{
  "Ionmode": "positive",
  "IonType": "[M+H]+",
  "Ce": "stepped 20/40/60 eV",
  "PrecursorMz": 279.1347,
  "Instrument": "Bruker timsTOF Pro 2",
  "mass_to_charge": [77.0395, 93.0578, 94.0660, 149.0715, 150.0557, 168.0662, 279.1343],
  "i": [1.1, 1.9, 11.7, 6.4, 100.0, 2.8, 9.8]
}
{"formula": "C14H18N2O4", "fragments": "150.0557 C8H8NO2+, 149.0715 C8H9N2O+, 94.0660 C6H8N+", "smiles": "Cc1cc(C)c(C(=O)NC2CCC(C(=O)O)C2)c(=O)[nH]1", "name": "(1S,3R)-3-(4,6-dimethyl-2-oxo-1,2-dihydropyridine-3-amido)cyclopentane-1-carboxylic acid"}
